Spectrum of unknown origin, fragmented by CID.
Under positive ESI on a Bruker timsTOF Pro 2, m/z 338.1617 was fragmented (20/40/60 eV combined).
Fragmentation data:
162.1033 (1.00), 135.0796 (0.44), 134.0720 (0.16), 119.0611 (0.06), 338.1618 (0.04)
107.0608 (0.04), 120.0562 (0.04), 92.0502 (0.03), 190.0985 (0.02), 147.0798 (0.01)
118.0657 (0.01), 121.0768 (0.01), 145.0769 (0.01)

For [M+H]+ the neutral molecule weighs 338.1617 - 1.0073 = 337.1544.
Even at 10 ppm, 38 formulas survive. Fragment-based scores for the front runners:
C18H19N5O2 +1.6 ppm, 100%
C13H20ClN9 +4.2 ppm, 100%
C16H18F3N5 +8.9 ppm, 100%
Fragment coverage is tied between C18H19N5O2 and C13H20ClN9; the assignment is C18H19N5O2 (+1.6 ppm, RDBE 12).
How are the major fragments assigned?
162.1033 C9H12N3+, loss of C9H8N2O2
134.0720 C7H8N3+, loss of C11H12N2O2
120.0562 C6H6N3+, loss of C12H14N2O2
119.0611 C7H7N2+, loss of C11H13N3O2
107.0608 C6H7N2+, loss of C12H13N3O2
92.0502 C6H6N+, loss of C12H14N4O2
Annotation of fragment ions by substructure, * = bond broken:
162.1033 *C(C)N1CCc2cncnc2C1
134.0720 *N1CCc2cncnc2C1
119.0611 *CCc1cncnc1C*
92.0502 *Nc1ccccc1*
Taken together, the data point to CC(C(=O)N1CC(=O)Nc2ccccc21)N1CCc2cncnc2C1 (C18H19N5O2).
